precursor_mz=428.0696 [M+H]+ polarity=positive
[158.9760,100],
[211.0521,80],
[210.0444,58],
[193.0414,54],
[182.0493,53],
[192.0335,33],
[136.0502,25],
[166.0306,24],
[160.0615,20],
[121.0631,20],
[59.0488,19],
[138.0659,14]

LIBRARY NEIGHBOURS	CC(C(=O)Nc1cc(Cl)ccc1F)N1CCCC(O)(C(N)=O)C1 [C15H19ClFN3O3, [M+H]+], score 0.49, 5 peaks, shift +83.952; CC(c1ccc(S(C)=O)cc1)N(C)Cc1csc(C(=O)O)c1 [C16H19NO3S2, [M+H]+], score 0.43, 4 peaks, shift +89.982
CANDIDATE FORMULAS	C14H17Cl2F2N5O4 (-0.6 ppm), C19H17F3NO3PS (+1.0 ppm), C19H16ClF2NO6 (-2.6 ppm), C17H19Cl2N5O2S (-3.1 ppm), C10H17F3N3O10P (+4.6 ppm); 134 CHNOPSFCl formulas within 5 ppm
FORMULA	C17H19Cl2N5O2S
SMILES	c1c(-c2nnc(SCc3ccc(Cl)cc3Cl)n2CCOC)c(OC)nn1C
INSTRUMENT	Orbitrap ID-X
COLLISION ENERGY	NCE 60%
